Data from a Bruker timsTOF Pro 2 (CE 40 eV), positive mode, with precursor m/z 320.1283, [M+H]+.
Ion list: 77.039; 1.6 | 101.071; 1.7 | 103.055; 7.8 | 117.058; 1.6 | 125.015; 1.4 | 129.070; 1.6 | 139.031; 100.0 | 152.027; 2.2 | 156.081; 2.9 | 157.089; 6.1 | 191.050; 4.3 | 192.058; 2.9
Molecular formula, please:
C15H18ClN5O
Which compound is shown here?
4-({1-[(4-chloro-2-methylphenyl)methyl]-1H-1,2,3-triazol-4-yl}methyl)piperazin-2-one
Canonical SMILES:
Cc1cc(Cl)ccc1Cn1cc(CN2CCNC(=O)C2)nn1
